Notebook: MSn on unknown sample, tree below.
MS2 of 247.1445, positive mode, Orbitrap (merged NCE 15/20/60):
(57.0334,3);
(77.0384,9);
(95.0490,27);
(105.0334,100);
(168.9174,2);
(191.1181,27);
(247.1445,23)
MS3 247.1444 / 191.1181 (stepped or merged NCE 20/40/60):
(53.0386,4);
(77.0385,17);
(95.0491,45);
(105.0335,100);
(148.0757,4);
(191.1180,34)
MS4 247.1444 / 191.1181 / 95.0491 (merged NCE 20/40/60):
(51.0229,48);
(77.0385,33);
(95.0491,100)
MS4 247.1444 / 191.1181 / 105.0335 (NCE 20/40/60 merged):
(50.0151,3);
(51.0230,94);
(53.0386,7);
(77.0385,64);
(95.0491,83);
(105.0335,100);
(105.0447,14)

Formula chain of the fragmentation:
C14H19N2O2+, minus C3H4O gives C11H15N2O+, minus C5H8N2 gives C6H7O+
C14H19N2O2+, minus C3H4O gives C11H15N2O+, minus C4H10N2 gives C7H5O+
{"adduct": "[M+H]+", "formula": "C14H18N2O2", "smiles": "CCC(=O)N1CCN(C(=O)c2ccccc2)CC1", "name": "Sunifiram"}
